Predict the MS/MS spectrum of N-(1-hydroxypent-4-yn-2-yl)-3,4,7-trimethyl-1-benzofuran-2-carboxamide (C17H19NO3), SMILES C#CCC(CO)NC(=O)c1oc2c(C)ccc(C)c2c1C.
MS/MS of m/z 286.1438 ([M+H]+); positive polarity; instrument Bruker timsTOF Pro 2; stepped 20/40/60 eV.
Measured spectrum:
91.0544:100 115.0548:95[C9H7+] 116.0626:109[C9H8+] 128.0624:28[C10H8+] 129.0706:33[C10H9+] 131.0860:194[C10H11+] 187.0768:999[C12H11O2+] 268.1339:30[C17H18NO2+] 286.1443:112[C17H20NO3+]
